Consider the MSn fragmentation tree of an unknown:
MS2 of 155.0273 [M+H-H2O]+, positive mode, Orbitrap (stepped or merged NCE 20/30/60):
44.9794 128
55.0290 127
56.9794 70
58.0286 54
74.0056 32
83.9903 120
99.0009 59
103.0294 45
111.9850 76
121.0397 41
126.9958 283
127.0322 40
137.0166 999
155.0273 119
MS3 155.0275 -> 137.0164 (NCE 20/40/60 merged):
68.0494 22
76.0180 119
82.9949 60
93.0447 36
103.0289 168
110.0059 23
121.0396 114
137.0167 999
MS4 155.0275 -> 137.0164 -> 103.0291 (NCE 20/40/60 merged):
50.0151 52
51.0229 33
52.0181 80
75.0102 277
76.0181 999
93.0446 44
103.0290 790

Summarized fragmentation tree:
C6H7N2OS+ -(H2O)-> C6H5N2S+ -(H2S)-> C6H3N2+
{"formula": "C6H8N2O2S", "smiles": "CCNc1scnc1C(=O)O"}
